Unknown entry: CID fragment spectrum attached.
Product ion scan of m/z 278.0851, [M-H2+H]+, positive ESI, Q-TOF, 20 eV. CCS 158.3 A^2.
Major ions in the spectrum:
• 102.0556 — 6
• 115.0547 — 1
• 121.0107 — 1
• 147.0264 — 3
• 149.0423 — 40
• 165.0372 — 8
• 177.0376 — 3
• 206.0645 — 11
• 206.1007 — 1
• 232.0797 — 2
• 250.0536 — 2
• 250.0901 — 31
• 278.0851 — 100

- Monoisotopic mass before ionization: 279.0929
- Interpreted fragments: 250.0901 C13H16NO2S+, 206.0645 C11H12NOS+, 149.0423 C9H9S+
- What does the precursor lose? CO (carbon monoxide) to 250.0901
- Determine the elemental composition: C14H17NO3S
- Ring/double-bond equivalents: 7
- Putative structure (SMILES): CC(C(=O)O)N(C)C(=O)C1SCCc2ccccc21
